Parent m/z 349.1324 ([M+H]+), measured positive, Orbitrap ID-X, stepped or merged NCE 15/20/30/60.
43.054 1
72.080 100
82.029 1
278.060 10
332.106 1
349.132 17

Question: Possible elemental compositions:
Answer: C16H20N4O3S (-1.4 ppm), C15H28Cl2F2S (-1.6 ppm), C16H23ClF2N2S (+3.6 ppm), C8H19ClF2N8O3 (+4.2 ppm); 43 CHNOPSFCl formulas within 5 ppm
Question: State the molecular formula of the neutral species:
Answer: C16H20N4O3S
Question: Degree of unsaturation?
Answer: 9
Question: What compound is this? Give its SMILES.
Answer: N1(C(C)C)CCc2c(sc(NC(=O)c3cc(C)on3)c2C(N)=O)C1
